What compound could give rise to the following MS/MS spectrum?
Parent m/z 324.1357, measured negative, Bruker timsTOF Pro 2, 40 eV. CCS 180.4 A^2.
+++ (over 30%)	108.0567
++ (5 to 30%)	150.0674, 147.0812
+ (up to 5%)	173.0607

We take [M-H]-, so the intact neutral weighs 324.1357 + 1.0073 = 325.1430 Da.
Mass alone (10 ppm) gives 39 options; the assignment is C18H19N3O3, error +1.0 ppm, RDBE 11.
Formulas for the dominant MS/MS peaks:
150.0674 C7H8N3O-, loss of C11H10O2
147.0812 C10H11O-, loss of C8H7N3O2
108.0567 C5H6N3-, loss of C13H12O3
Observed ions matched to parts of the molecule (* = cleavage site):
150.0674 *Nc1ncccc1NC(C)=O
147.0812 *CC1CCOc2ccccc21
108.0567 *Nc1cccnc1N*
We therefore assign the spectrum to CC(=O)Nc1cccnc1NC(=O)CC1CCOc2ccccc21, a compound of formula C18H19N3O3.
